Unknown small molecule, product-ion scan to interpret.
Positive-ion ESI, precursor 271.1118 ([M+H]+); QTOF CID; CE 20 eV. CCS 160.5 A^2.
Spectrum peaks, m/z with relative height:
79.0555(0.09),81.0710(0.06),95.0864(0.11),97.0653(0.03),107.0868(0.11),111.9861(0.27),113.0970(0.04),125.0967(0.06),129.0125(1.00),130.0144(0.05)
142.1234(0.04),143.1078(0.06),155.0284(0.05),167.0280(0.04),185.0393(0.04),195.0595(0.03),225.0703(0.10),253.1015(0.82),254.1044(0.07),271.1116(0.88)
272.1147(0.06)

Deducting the [M+H]+ adduct from the precursor gives 271.1118 - 1.0073 = 270.1045 Da.
A 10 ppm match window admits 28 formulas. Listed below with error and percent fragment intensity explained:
C12H18N2O3S +2.6 ppm, 94%
C11H20ClFO4 +4.1 ppm, 76%
C10H20FO5P +4.8 ppm, 84%
C9H16F2N2O5 +6.6 ppm, 51%
C12H18N2O3S explains m/z 142.1234 as C8H16NO+, a fragment for which C10H20FO5P has no subformula.
Top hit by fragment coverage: C12H18N2O3S [+2.6 ppm, RDBE 5]
Assigned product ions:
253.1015 C12H17N2O2S+, loss of water (H2O)
225.0703 C10H13N2O2S+, loss of C2H6O
129.0125 C4H5N2OS+, loss of C8H14O2
111.9861 C4H2NOS+, loss of C8H17NO2
107.0868 C8H11+, loss of C4H8N2O3S
95.0864 C7H11+, loss of C5H8N2O3S
79.0555 C6H7+, loss of C6H12N2O3S
Fragment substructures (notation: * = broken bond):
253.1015 *CCC(NC(=O)c1cscn1)C1CCOCC1
225.0703 *C(NC(=O)c1cscn1)C1CCOCC1
129.0125 *NC(=O)c1cscn1
111.9861 *C(=O)c1cscn1
Identified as O=C(NC(CCO)C1CCOCC1)c1cscn1 (molecular formula C12H18N2O3S).
